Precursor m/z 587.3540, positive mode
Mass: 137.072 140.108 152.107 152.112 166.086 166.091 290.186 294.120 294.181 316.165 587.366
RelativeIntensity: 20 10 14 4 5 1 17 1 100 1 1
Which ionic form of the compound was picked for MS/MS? [2M+H]+
Formula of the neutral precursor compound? C15H23N3O3
Best-matching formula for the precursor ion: C30H47N6O6+
Main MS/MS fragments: 294.181 C15H24N3O3+; 166.086 C9H12NO2+; 152.107 C9H14NO+; 140.108 C8H14NO+; 137.072 C7H9N2O+
Structure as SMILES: Cc1nn(C)c(C)c1C(=O)N1CCCC(CCC(=O)O)C1
Instrument: Bruker timsTOF Pro 2
CE: stepped 20/40/60 eV
CCS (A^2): 230.3
